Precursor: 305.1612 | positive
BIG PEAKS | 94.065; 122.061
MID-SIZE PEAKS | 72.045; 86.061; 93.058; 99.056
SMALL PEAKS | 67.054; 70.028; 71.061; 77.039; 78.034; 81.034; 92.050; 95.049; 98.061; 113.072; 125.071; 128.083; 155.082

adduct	[M+H]+
neutral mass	304.1535
formula	C15H20N4O3
groups	tertiary amine, pyridine, morpholine
smiles	CCc1nnc(C2CN(Cc3nc(C)ccc3O)CCO2)o1
instrument	Bruker timsTOF Pro 2
collision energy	60 eV
ccs	168.7
